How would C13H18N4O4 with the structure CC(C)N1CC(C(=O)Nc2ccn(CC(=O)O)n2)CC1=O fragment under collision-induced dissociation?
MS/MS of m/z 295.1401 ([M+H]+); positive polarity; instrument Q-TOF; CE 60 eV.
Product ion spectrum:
72.082|41
81.046|48
84.045|92
96.056|1000
105.045|101
108.057|218
110.037|87
120.056|65
122.036|236
122.073|162
132.057|206
150.067|176
152.046|45
160.052|68
178.062|814
